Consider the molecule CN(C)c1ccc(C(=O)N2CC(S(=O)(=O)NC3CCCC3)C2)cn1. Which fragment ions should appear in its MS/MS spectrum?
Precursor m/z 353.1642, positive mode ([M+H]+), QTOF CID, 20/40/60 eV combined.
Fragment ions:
m/e;int;ion
107.061;3;C6H7N2+
121.077;14;C7H9N2+
122.084;32;C7H10N2+
135.056;7;C7H7N2O+
147.056;4;C8H7N2O+
149.071;10;C8H9N2O+
150.109;3;
151.087;6;C8H11N2O+
163.075;4;
175.075;3;
177.100;3;
178.098;26;C9H12N3O+
190.098;18;C10H12N3O+
204.113;6;C11H14N3O+
285.102;8;C11H17N4O3S+
353.165;100;C16H25N4O3S+
